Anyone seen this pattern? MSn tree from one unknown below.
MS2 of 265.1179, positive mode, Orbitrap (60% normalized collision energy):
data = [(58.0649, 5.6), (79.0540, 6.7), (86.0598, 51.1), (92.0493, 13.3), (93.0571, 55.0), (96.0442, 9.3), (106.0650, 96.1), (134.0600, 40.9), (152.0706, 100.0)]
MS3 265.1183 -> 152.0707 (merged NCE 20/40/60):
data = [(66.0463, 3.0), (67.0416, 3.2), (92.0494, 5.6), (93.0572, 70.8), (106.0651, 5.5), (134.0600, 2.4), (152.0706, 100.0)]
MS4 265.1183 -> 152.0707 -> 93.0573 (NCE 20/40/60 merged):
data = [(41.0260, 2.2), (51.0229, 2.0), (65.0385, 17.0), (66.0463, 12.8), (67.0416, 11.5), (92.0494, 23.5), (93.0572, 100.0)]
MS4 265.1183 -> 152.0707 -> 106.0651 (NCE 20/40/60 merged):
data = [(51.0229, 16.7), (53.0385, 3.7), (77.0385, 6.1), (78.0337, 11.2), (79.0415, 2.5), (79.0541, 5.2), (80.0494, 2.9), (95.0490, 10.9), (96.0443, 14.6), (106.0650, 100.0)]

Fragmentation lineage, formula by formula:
C13H17N2O4+ -(C5H7NO2)-> C8H10NO2+ -(C2H3O2)-> C6H7N+
C13H17N2O4+ -(C5H7NO2)-> C8H10NO2+ -(CH2O2)-> C7H8N+
{"adduct": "[M+H]+", "formula": "C13H16N2O4", "smiles": "O=C(O)C1COCCN1C(=O)CCc1cccnc1"}
